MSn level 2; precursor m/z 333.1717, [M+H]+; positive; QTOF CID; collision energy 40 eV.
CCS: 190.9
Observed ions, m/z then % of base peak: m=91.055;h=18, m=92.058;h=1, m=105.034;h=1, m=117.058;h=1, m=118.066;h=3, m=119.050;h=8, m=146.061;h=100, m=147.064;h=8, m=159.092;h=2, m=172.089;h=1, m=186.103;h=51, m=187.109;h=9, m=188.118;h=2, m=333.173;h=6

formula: C20H20N4O
smiles: COc1ccc(CNc2cc(-c3ccccc3C)nn2C)cc1C#N
